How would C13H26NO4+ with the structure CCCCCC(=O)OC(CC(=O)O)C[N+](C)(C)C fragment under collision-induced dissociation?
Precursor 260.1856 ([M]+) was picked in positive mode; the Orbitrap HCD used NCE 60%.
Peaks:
43.0542 2 C3H7+
57.0334 7 C3H5O+
60.0806 6 C3H10N+
85.0282 100 C4H5O2+
